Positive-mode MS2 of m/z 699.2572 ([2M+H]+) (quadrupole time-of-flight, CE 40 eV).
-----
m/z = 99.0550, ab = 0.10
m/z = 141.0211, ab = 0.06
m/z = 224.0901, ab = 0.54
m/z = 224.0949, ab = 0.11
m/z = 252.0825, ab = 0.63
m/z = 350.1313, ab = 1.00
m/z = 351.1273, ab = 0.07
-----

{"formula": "C17H17F2N3O3", "fragments": "350.1313 C17H18F2N3O3+, 252.0825 C13H12F2NO2+, 99.0550 C4H7N2O+", "smiles": "Cc1cc(NC(=O)C2CCN(C(=O)c3c(F)cccc3F)CC2)no1"}
